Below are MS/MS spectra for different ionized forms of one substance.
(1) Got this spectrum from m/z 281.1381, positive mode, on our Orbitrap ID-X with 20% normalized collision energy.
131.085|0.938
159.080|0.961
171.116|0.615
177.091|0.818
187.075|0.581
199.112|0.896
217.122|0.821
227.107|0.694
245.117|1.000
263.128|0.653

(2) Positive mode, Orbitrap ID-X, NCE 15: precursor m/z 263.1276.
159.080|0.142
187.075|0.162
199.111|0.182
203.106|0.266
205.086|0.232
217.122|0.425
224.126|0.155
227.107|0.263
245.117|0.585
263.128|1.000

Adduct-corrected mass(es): 280.1308 from 281.1381 as [M+H]+; 280.1309 from 263.1276 as [M+H-H2O]+.
1. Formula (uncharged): C15H20O5
2. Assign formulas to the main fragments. from the [M+H-H2O]+ precursor, 245.117 C15H17O3+; 227.107 C15H15O2+; 217.122 C14H17O2+; 205.086 C12H13O3+; 203.106 C13H15O2+
3. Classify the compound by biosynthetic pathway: Terpenoids; Sesquiterpenoids; Arteminisin
4. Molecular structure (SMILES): C=C1C(=O)OC2OC3(C)CCC4C(C)CCC1C24OO3
5. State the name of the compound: Artemisitene
6. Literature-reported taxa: Artemisia carvifolia, Artemisia apiacea and 1 more
